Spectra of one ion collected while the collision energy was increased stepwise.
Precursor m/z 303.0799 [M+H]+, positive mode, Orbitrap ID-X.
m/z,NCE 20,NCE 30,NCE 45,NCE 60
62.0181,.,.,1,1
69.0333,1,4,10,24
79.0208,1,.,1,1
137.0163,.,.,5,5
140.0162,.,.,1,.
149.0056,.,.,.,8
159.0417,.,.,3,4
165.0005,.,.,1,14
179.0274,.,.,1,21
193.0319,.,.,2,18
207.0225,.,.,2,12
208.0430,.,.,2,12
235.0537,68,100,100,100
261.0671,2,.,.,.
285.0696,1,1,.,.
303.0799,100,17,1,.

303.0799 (C15H15N2O3S+) dominates at low energy and 235.0537 (C11H11N2O2S+) at high energy.
MS2 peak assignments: 235.0537 C11H11N2O2S+; 207.0225 C9H7N2O2S+; 179.0274 C8H7N2OS+; 69.0333 C4H5O+
Best-fit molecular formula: C15H14N2O3S
Elucidated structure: O=C(Nc1nc(-c2ccc3c(c2)OCCO3)cs1)C1CC1
